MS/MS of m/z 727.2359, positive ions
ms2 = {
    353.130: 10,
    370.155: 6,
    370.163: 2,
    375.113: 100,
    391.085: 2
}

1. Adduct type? [2M+Na]+
2. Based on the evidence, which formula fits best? C20H17FN2O3
3. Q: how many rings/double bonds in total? 13
4. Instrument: Bruker timsTOF Pro 2
5. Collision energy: 20 eV
6. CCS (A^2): 251.8
